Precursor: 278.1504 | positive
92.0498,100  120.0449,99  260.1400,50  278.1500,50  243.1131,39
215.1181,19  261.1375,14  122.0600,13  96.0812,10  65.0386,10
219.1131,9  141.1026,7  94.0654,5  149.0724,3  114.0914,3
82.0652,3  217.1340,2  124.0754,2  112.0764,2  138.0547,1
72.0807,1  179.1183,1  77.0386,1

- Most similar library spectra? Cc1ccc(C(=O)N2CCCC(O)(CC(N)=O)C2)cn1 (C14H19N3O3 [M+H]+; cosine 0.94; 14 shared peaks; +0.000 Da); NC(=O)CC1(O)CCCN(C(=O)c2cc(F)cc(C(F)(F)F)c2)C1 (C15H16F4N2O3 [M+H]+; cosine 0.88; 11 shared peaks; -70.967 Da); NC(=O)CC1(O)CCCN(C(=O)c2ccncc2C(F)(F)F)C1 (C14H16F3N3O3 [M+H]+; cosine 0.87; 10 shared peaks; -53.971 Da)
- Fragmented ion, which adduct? [M+H]+
- Possible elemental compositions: C14H19N3O3 (+1.7 ppm), C9H20ClN7O (+4.8 ppm), C8H20N7O2P (+5.5 ppm), C12H16FN7 (-7.2 ppm), C14H22ClF2N (+8.1 ppm); 11 CHNOPSFCl formulas within 10 ppm
- Top-ranked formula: C14H19N3O3
- Give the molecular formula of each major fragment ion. 260.1400 C14H18N3O2+; 243.1131 C14H15N2O2+; 215.1181 C13H15N2O+; 122.0600 C7H8NO+; 120.0449 C7H6NO+; 96.0812 C6H10N+; 92.0498 C6H6N+; 65.0386 C5H5+
- What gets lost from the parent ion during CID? H2O (water) to 260.1400
- What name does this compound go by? 2-[3-hydroxy-1-(5-methylpyridine-3-carbonyl)piperidin-3-yl]acetamide
- Write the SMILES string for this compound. Cc1cncc(C(=O)N2CCCC(O)(CC(N)=O)C2)c1
- Instrument: Bruker timsTOF Pro 2
- Energy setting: stepped 20/40/60 eV
- CCS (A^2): 163.2
